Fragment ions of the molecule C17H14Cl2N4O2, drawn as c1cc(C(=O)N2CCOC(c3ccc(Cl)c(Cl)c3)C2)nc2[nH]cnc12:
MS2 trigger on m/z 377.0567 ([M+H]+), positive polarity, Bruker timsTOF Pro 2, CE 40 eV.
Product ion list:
118.041;100, 136.051;10, 145.052;4, 146.036;27, 164.046;6, 179.050;5
189.078;8, 214.019;4
Ion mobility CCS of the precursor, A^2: 183.0
